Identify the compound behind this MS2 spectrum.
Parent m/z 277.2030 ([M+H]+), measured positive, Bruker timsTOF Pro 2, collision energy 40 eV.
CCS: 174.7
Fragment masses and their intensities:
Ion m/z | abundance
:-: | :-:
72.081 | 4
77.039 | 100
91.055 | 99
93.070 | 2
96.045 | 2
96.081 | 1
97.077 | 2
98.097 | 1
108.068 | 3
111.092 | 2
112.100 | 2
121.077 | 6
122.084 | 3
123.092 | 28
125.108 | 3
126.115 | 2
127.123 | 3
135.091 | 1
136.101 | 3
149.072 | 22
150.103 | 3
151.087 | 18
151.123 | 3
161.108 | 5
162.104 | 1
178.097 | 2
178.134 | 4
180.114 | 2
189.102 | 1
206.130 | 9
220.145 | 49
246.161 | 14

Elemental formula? C15H24N4O. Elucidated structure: CC1CN(C(=O)c2cc(CC)nnc2C)CC(C)N1C.
